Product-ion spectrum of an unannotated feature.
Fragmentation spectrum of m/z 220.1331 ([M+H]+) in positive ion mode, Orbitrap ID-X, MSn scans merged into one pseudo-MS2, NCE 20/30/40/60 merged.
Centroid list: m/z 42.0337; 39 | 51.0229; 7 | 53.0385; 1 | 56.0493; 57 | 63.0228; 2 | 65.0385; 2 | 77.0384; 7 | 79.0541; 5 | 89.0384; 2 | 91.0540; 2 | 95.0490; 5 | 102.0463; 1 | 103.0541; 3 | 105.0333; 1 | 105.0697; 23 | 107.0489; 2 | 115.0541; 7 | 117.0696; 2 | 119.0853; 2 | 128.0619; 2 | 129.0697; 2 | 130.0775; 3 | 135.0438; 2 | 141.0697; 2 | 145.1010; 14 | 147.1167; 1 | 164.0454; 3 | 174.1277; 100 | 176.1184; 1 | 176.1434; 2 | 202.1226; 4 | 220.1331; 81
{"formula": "C13H17NO2", "smiles": "Cc1cccc(C2(C(=O)O)CCNCC2)c1", "name": "4-(3-methylphenyl)piperidine-4-carboxylic acid"}
